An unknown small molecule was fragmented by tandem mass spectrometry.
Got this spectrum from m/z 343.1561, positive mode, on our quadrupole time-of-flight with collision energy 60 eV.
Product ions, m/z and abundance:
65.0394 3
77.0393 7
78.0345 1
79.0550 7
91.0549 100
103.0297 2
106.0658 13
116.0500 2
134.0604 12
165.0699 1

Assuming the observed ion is [M+H]+, M is 343.1561 - 1.0073 = 342.1488 Da.
Elemental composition C21H18N4O (+2.2 ppm, RDBE 15), picked from 53 formulas within 10 ppm.
Subformula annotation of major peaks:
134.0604 C8H8NO+, loss of C13H11N3
106.0658 C7H8N+, loss of C14H11N3O
91.0549 C7H7+, loss of C14H12N4O; benzyl/tropylium
79.0550 C6H7+, loss of C15H12N4O
77.0393 C6H5+, loss of C15H14N4O; phenyl
Proposed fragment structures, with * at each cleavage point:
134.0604 *Cc1cccc(C(N)=O)c1
106.0658 *N(*)Cc1ccccc1
91.0549 *Cc1ccccc1
79.0550 *c1ccccc1
Confirmed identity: 3-{[benzyl(5-cyanopyridin-2-yl)amino]methyl}benzamide, C21H18N4O, C(c1cccc(C(N)=O)c1)N(Cc1ccccc1)c1ccc(C#N)cn1
